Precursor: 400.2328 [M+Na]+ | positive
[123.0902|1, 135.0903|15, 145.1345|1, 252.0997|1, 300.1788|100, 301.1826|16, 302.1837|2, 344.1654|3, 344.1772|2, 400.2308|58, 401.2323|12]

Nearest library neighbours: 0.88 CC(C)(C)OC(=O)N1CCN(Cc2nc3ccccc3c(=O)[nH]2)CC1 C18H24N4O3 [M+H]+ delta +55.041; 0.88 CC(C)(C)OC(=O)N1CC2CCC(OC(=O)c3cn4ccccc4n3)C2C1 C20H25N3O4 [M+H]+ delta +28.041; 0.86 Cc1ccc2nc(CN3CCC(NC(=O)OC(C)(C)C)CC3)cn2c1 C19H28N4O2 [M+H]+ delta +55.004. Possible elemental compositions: C19H31N5O3 (+2.4 ppm), C19H31F4N3 (-4.9 ppm), C24H31N3O (-8.3 ppm); 20 CHNOPSFCl formulas within 10 ppm. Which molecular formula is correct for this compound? C19H31N5O3. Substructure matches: urea; carbamate; pyridine; piperidine. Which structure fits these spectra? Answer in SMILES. CN(C)c1ccc(CNC(=O)N2CCCC(NC(=O)OC(C)(C)C)C2)cn1. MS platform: Bruker timsTOF Pro 2. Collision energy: 20/40/60 eV combined. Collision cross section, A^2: 193.8.
